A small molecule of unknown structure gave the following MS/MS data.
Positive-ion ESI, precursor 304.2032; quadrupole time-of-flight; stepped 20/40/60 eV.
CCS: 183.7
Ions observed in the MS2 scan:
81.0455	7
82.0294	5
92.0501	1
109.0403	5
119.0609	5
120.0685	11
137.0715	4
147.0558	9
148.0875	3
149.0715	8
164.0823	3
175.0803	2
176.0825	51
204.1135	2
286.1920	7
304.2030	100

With [M+H]+ as the ion type, we get M = 304.2032 - 1.0073 = 303.1959.
Formula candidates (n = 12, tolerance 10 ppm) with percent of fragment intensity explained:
C10H25N9S +1.8 ppm, 10%
C17H25N3O2 +4.1 ppm, 92%
C12H26ClN7 +6.9 ppm, 62%
C12H23F2N7 -7.8 ppm, 12%
C10H22FN9O +9.2 ppm, 29%
The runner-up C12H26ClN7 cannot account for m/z 286.1920, which C17H25N3O2 explains as C17H24N3O+.
We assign C17H25N3O2, which fits the MS/MS peaks best (+4.1 ppm; RDBE = 7).
So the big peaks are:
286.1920 C17H24N3O+, loss of water (H2O)
176.0825 C9H10N3O+, loss of C8H16O
149.0715 C8H9N2O+, loss of C9H17NO
148.0875 C8H10N3+, loss of C9H16O2
147.0558 C8H7N2O+, loss of C9H19NO
120.0685 C7H8N2+, loss of C10H18NO2
119.0609 C7H7N2+, loss of C10H19NO2
109.0403 C5H5N2O+, loss of C12H21NO
81.0455 C4H5N2+, loss of C13H21NO2
Best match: 2-cyclopropyl-N-[2-(1-hydroxycyclopentyl)-2-methylpropyl]pyrimidine-5-carboxamide (C17H25N3O2), SMILES C1(O)(C(C)(C)CNC(=O)c2cnc(C3CC3)nc2)CCCC1
